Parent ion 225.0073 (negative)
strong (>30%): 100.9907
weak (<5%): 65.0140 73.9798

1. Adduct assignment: [M-H]-
2. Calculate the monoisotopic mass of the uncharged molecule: 226.0145
3. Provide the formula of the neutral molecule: C9H7ClN2O3
4. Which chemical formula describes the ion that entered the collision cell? C9H6ClN2O3-
5. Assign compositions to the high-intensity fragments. 100.9907 C3H2ClN2-
6. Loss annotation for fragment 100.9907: C6H4O3
7. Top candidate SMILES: O=C(O)c1ccc(Cn2cc(Cl)cn2)o1
8. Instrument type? Orbitrap ID-X
9. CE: 60% (normalized)
